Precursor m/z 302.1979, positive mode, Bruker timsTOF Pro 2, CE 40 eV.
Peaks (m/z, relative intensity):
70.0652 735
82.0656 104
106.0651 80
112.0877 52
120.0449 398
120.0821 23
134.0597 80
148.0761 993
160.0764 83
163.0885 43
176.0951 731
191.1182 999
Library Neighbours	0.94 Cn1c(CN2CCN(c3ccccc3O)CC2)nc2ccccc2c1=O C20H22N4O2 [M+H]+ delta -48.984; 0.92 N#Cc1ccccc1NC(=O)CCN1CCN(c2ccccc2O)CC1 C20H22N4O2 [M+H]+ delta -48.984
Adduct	[M+H]+
Formula	C16H23N5O
Fragments	191.1182 C11H15N2O+, 148.0761 C9H10NO+, 70.0652 C4H8N+
Groups	phenol; tertiary amine; aniline nitrogen; benzene ring; piperazine
Smiles	CCc1nnc(CN2CCN(c3ccccc3O)CC2)n1C
